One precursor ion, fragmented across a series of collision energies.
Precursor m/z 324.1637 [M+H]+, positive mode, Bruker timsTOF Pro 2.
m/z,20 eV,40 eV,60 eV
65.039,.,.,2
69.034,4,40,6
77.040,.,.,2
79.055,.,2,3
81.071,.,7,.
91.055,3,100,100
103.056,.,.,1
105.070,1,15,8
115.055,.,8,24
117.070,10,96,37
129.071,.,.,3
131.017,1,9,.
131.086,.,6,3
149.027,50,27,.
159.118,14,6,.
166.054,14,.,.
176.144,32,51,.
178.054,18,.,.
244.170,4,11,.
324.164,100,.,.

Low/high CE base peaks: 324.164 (C17H26NO3S+) / 91.055 (C7H7+).
Fragments	244.170 C16H22NO+, 178.054 C6H12NO3S+, 176.144 C12H18N+, 166.054 C5H12NO3S+, 159.118 C12H15+, 149.027 C5H9O3S+, 117.070 C9H9+, 115.055 C9H7+
Formula	C17H25NO3S
Smiles	CC(CS(C)(=O)=O)C(=O)N1CCC(Cc2ccccc2)C1C
